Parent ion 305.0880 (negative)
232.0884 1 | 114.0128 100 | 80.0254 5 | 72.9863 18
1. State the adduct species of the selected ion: [M-H]-
2. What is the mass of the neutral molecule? 306.0951
3. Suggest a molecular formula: C14H15FN4OS
4. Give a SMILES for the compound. Cc1nnc(NC(=O)NC2(c3ccc(F)cc3)CCC2)s1
5. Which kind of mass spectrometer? Bruker timsTOF Pro 2
6. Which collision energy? 40 eV
7. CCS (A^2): 183.8
